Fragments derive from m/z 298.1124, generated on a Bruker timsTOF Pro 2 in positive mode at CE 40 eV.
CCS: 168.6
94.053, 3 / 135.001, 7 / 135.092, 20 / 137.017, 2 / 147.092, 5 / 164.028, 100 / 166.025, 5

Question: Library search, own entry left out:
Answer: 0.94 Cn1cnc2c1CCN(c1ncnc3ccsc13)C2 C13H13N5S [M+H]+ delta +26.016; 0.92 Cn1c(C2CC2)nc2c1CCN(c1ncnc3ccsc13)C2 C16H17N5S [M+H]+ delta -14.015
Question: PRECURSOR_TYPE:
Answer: [M+H]+
Question: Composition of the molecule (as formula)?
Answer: C15H15N5S
Question: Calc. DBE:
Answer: 11
Question: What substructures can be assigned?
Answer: thiophene, imidazole, pyrimidine
Question: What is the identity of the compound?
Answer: 1-cyclopropyl-5-{thieno[3,2-d]pyrimidin-4-yl}-1H,4H,5H,6H,7H-imidazo[4,5-c]pyridine
Question: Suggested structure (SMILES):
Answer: C1Cc2c(ncn2C2CC2)CN1c1ncnc2ccsc12
